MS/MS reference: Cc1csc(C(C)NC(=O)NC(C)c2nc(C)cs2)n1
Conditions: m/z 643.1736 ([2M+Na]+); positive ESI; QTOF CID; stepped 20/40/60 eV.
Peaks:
**+++ (over 30%)** 333.0813 [C13H18N4NaOS2+]
**++ (5 to 30%)** 154.1238,165.0460 [C6H10N2NaS+],191.0258 [C7H8N2NaOS+]
CCS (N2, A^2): 248.1
